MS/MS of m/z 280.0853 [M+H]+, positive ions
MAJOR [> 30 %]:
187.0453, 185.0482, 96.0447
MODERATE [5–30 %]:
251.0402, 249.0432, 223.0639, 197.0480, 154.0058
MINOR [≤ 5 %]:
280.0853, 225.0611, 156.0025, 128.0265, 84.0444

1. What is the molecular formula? C13H14ClN3O2
2. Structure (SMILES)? CNC(=O)c1ccc(NCc2ncc(C)o2)cc1Cl
3. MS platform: Bruker timsTOF Pro 2
4. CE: 20 eV
5. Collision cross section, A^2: 165.0
